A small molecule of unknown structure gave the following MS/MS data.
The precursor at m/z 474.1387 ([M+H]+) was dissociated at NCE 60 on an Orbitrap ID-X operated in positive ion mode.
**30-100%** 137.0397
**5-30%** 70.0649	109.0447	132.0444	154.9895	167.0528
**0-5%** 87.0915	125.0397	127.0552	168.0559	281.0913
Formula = C27H21ClFN3O2
Smiles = Cc1ccc(F)cc1C(=O)Nc1ccc(C(=O)N2Cc3cccn3Cc3ccccc32)c(Cl)c1
Name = Lixivaptan
